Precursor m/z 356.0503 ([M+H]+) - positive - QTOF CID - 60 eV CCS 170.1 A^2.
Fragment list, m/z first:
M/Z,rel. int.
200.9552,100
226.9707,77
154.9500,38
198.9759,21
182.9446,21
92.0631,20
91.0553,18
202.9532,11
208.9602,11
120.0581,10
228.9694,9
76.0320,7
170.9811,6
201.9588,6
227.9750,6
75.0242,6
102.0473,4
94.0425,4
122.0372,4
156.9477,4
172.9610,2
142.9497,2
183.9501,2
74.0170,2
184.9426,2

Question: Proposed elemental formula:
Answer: C15H18BrNO4
Question: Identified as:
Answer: 1-[(7-bromo-2,3-dihydro-1,4-benzodioxin-6-yl)methyl]piperidine-3-carboxylic acid
Question: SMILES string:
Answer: O=C(O)C1CCCN(Cc2cc3c(cc2Br)OCCO3)C1
